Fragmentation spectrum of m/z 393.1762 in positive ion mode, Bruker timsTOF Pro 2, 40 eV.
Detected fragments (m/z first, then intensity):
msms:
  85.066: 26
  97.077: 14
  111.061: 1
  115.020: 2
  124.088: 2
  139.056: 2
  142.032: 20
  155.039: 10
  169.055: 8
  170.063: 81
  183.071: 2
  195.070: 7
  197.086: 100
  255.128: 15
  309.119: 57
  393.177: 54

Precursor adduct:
[M+H]+
Mass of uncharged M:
392.1682
Which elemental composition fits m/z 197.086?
C8H13N4S+
Formula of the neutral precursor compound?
C19H25FN4O2S
What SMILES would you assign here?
Fc1ccc(OCCSc2nnc(N3CCCC3)n2CC2CCCO2)cc1
What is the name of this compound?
3-{[2-(4-fluorophenoxy)ethyl]sulfanyl}-4-[(oxolan-2-yl)methyl]-5-(pyrrolidin-1-yl)-4H-1,2,4-triazole
